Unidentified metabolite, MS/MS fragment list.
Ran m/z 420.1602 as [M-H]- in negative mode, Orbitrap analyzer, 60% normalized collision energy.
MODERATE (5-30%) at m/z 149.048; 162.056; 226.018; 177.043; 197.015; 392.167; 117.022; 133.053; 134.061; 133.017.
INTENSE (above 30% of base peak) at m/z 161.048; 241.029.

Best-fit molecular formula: C20H27N3O5S. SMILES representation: CC1Oc2ccc(S(=O)(=O)N3CCC(C(=O)NC4CCCC4)CC3)cc2NC1=O.
